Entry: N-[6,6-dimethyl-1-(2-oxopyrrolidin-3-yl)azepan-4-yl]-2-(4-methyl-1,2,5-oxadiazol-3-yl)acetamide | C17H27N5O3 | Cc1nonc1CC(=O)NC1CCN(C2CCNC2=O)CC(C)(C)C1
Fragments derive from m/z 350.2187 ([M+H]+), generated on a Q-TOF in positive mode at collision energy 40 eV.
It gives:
LARGE (above 30% of base peak): 209.165, 127.087, 236.176, 113.072, 293.197, 181.134. MEDIUM (5-30%): 152.144, 252.171, 109.102, 193.134, 85.077, 181.171.
Ion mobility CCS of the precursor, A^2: 263.5
